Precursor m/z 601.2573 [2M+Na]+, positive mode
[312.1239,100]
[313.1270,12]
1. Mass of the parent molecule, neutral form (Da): 289.1339
2. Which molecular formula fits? C14H16FN5O
3. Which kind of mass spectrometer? Bruker timsTOF Pro 2
4. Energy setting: 20/40/60 eV combined
5. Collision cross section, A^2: 261.6
